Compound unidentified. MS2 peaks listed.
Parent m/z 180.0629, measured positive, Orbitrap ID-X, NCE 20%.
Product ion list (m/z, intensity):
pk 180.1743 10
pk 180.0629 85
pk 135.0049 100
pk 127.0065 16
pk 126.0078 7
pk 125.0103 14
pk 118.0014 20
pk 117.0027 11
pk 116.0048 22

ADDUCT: [M+Na]+
FORMULA: C7H11NO3
SMILES: CN(C)C(=O)C1CC1C(=O)O
